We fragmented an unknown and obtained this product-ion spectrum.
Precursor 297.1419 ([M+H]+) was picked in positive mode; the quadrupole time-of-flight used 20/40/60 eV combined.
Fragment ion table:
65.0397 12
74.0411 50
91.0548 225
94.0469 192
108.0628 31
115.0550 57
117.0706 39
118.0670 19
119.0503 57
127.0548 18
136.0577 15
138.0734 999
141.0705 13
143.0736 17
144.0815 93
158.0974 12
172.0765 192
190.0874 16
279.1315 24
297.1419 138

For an [M+H]+ ion, the uncharged species has mass 297.1419 - 1.0073 = 296.1346 Da.
Mass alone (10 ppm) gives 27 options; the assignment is C15H18F2N2O2, error +3.3 ppm, RDBE 7.
Can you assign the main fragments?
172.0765 C8H11FNO2+, loss of C7H8FN
138.0734 C5H10F2NO+, loss of C10H9NO
108.0628 C4H8F2N+, loss of C11H11NO2
94.0469 C3H6F2N+, loss of C12H13NO2
91.0548 C7H7+, loss of C8H12F2N2O2
74.0411 C3H5FN+, loss of C12H14FNO2
Answer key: 2-[(2,2-difluoroethyl)({[3-(4-methylphenyl)-1,2-oxazol-5-yl]methyl})amino]ethan-1-ol (C15H18F2N2O2); SMILES Cc1ccc(-c2cc(CN(CCO)CC(F)F)on2)cc1
